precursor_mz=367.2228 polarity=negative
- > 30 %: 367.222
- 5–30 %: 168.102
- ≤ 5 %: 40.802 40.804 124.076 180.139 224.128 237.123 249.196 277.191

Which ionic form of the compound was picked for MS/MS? [M-H]-. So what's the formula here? C19H32N2O5. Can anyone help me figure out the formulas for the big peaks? 249.196 C15H25N2O-, 168.102 C9H14NO2-, 124.076 C7H10NO-. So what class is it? Amino acids, peptides, and analogues. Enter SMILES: CCCC(NC(C)C(=O)N1C(C(=O)O)CC2CCCCC21)C(=O)OCC. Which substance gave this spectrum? Perindopril. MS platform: Orbitrap ID-X. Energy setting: NCE 20%.
